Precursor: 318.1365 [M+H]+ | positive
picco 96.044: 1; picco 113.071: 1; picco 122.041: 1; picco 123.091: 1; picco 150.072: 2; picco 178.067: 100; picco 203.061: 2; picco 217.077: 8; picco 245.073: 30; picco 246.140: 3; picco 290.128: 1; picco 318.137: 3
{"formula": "C15H16FN5O2", "name": "1-[1-(2-fluorophenyl)-2-oxopyrrolidin-3-yl]-N,N-dimethyl-1H-1,2,3-triazole-4-carboxamide", "smiles": "CN(C)C(=O)c1cn(C2CCN(c3ccccc3F)C2=O)nn1", "instrument": "Bruker timsTOF Pro 2", "collision_energy": "20 eV", "ccs": "174.6"}
